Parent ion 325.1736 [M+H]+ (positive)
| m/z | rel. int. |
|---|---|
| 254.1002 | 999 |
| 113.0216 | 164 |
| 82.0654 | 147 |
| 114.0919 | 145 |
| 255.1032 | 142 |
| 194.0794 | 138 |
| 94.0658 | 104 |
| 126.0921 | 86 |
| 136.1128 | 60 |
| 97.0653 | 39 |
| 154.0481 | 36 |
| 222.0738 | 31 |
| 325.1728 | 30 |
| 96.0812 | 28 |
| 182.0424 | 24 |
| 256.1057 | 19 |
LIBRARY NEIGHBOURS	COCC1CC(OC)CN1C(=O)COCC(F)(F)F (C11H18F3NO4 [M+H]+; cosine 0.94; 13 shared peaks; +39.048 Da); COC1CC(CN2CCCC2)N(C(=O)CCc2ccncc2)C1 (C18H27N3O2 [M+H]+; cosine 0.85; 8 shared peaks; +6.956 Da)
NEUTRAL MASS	324.1661
FORMULA	C14H23F3N2O3
FRAGMENTS	254.1002 C10H15F3NO3+; 194.0794 C8H11F3NO+; 114.0919 C6H12NO+; 113.0216 C3H4F3O+; 82.0654 C5H8N+
SMILES	COC1CC(CN2CCCC2)N(C(=O)COCC(F)(F)F)C1
INSTRUMENT	Bruker timsTOF Pro 2
COLLISION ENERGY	40 eV
CCS	167.2
